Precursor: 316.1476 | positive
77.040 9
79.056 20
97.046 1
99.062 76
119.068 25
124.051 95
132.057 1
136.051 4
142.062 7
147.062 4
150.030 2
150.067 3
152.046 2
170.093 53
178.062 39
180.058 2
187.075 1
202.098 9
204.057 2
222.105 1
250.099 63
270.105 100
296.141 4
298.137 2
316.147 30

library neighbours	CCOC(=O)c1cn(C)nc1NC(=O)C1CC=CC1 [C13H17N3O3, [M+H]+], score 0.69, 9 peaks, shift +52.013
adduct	[M+H]+
neutral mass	315.1394
formula	C14H19F2N3O3
precursor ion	C14H20F2N3O3+
fragments	296.141 C14H19FN3O3+; 270.105 C12H14F2N3O2+; 147.062 C7H9F2O+; 119.068 C6H9F2+; 99.062 C6H8F+
rdbe	6
smiles	CCOC(=O)c1cn(C)nc1NC(=O)C1CCC(F)(F)CC1
instrument	Bruker timsTOF Pro 2
collision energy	stepped 20/40/60 eV
ccs	175.3
